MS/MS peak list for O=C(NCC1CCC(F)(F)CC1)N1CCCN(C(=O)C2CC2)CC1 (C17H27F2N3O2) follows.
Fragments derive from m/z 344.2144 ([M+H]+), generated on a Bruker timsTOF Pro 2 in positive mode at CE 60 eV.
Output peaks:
• (101.108 100) [C5H13N2+]
• (127.087 37) [C6H11N2O+]
• (69.035 26) [C4H5O+]
• (84.082 19) [C5H10N+]
• (126.092 14) [C7H12NO+]
• (99.092 8) [C5H11N2+]
• (99.056 7) [C4H7N2O+]
• (73.077 5) [C3H9N2+]
• (98.060 5) [C5H8NO+]
• (85.076 3) [C4H9N2+]
• (84.046 2) [C4H6NO+]
